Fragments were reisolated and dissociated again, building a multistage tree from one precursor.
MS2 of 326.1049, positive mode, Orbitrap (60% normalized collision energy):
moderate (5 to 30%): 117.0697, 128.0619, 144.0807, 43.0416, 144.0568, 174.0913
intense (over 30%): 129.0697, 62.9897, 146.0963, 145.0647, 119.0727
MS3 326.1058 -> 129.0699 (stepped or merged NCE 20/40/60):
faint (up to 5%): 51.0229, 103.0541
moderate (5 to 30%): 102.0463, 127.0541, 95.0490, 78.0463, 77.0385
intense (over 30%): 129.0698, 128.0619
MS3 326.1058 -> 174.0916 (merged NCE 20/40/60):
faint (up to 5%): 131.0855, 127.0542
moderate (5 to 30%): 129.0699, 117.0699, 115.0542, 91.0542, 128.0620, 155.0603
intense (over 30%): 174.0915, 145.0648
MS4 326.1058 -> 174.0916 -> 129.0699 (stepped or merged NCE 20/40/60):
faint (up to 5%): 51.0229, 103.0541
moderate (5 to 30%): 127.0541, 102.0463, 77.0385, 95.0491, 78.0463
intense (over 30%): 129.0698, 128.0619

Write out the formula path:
C15H20NO5S+ -(C5H11NO5S)-> C10H9+
C15H20NO5S+ -(C4H8O4S)-> C11H12NO+ -(CH3NO)-> C10H9+
Adduct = [M+H]+
Formula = C15H19NO5S
Smiles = CC(C(=O)N1CC(C(=O)O)C(c2ccccc2)C1)S(C)(=O)=O
